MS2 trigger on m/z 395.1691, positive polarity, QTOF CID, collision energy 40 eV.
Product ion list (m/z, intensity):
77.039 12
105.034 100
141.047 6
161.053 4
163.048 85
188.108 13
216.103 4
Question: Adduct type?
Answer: [M+H]+
Question: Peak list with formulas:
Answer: 216.103 C13H14NO2+; 163.048 C6H6F3N2+; 105.034 C7H5O+; 77.039 C6H5+
Question: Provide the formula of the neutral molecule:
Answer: C19H21F3N4O2
Question: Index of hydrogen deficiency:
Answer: 10
Question: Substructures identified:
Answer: amide, benzene ring, piperidine, pyrazole, trifluoromethyl
Question: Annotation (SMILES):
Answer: Cn1cc(CNC(=O)C2CCCN(C(=O)c3ccccc3)C2)c(C(F)(F)F)n1
